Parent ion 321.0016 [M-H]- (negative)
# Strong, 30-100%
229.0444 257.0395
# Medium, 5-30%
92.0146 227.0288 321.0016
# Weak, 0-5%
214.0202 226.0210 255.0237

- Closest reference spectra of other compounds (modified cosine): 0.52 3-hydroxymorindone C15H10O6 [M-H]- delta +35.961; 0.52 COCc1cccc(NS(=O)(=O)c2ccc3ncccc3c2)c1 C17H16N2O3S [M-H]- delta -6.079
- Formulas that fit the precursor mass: C11H4F2N6O2S (+1.3 ppm), C13H10N2O4S2 (+2.1 ppm), C11H15O5PS2 (-3.0 ppm), C10H14ClF3O2S2 (+4.0 ppm), C18H8Cl2N2 (+7.5 ppm); 99 CHNOPSFCl formulas within 10 ppm
- Assigned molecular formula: C13H10N2O4S2
- Which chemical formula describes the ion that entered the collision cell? C13H9N2O4S2-
- MS2 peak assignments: 257.0395 C13H9N2O2S-, 255.0237 C13H7N2O2S-, 229.0444 C12H9N2OS-, 227.0288 C12H7N2OS-
- Identify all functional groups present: sulfone, furan, thiophene, pyrimidine
- Output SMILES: O=c1[nH]c(-c2ccco2)nc2sc3c(c12)CCS(=O)(=O)C3
- MS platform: Bruker timsTOF Pro 2
- CE: 20/40/60 eV combined
- CCS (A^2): 169.5
